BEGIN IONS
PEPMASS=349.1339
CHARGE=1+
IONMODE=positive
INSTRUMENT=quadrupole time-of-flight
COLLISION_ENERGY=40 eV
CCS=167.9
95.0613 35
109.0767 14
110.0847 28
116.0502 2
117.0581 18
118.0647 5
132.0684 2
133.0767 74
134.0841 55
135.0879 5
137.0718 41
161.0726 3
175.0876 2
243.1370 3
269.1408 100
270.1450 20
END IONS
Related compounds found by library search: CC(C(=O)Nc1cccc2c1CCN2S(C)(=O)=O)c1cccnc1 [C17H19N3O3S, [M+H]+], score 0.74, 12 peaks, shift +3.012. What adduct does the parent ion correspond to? [M+H]+. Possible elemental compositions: C16H18ClFN6 (+0.2 ppm), C16H20N4O3S (+2.9 ppm), C15H22ClF5O (-3.8 ppm), C14H22FN2O5P (+4.6 ppm); 87 CHNOPSFCl formulas within 10 ppm. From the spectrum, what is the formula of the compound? C16H20N4O3S. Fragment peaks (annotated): 269.1408 C15H17N4O+; 134.0841 C8H10N2+; 133.0767 C8H9N2+. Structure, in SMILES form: Cn1cc(CCC(=O)Nc2cccc3c2CCN3S(C)(=O)=O)cn1.
